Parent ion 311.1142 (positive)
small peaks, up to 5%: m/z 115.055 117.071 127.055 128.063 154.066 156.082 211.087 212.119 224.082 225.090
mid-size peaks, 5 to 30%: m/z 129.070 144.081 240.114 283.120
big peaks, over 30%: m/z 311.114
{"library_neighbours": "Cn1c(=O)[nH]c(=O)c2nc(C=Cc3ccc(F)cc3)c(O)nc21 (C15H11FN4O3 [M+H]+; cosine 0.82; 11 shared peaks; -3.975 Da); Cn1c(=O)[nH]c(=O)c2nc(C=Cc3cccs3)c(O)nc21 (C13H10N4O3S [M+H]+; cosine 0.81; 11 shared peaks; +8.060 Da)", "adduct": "[M+H]+", "neutral_mass": "310.1066", "candidate_formulas": "C16H14N4O3 (+1.1 ppm), C9H20ClN6O2P (-1.5 ppm), C7H17F3N4O6 (-10.0 ppm); 46 CHNOPSFCl formulas within 10 ppm", "formula": "C16H14N4O3", "fragments": "283.120 C15H15N4O2+, 117.071 C9H9+", "groups": "benzene ring, pyrimidine", "smiles": "Cc1ccccc1C=Cc1nc2c(=O)[nH]c(=O)n(C)c2nc1O", "name": "7-hydroxy-1-methyl-6-[2-(2-methylphenyl)ethenyl]-1,2,3,4-tetrahydropteridine-2,4-dione", "instrument": "Bruker timsTOF Pro 2", "collision_energy": "20/40/60 eV combined", "ccs": "176.3"}
